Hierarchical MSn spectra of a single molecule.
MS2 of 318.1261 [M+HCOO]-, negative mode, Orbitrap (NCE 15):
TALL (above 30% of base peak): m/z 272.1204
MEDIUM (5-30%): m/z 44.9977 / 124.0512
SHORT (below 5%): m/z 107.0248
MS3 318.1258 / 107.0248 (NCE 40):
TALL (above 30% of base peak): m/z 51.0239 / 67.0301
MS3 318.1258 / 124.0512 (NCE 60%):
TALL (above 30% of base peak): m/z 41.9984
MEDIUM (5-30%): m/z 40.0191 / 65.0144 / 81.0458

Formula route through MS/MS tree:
C16H17FN3O3-, minus C11H14FNO2 gives C5H3N2O-
C16H17FN3O3-, minus C11H11FO2 gives C5H6N3O-
Formula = C15H16FN3O
Smiles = CC1(c2ccc(F)cc2)CC1NC(=O)Cc1ccn[nH]1
